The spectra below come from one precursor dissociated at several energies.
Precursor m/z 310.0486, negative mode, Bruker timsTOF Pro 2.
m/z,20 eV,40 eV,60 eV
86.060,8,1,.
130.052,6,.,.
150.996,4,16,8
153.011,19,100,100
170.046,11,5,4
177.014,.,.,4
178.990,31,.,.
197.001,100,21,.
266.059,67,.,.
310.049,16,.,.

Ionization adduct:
[M-H]-
MS2 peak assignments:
266.059 C13H13ClNO3-, 178.990 C9H4ClO2-, 170.046 C7H8NO4-, 153.011 C8H6ClO-, 150.996 C8H4ClO-
Neutral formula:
C14H14ClNO5
Output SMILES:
O=C(O)C1COCCN1C(=O)C1Cc2cc(Cl)ccc2O1
